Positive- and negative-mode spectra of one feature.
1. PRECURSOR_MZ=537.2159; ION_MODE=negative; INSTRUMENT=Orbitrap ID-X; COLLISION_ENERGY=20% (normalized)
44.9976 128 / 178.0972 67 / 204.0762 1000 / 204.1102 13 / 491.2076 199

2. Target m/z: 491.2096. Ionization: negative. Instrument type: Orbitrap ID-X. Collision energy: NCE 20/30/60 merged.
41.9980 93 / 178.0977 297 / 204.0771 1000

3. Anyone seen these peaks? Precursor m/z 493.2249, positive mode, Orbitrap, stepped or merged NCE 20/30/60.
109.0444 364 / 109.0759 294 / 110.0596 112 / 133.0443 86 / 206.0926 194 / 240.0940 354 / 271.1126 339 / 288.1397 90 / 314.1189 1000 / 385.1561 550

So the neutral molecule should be 492.2177 from 537.2159 as [M+HCOO]-, 492.2169 from 491.2096 as [M-H]-, 492.2176 from 493.2249 as [M+H]+.
1. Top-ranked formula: C27H29FN4O4
2. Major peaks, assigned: from the [M+H]+ precursor, 385.1561 C21H22FN2O4+; 314.1189 C18H17FNO3+; 271.1126 C17H16FO2+; 109.0759 C6H9N2+; 109.0444 C7H6F+
3. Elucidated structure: COc1cc2c(cc1OC)C(c1ccc(F)cc1)N(C(=O)NC(C)C(=O)NCc1ccccn1)CC2
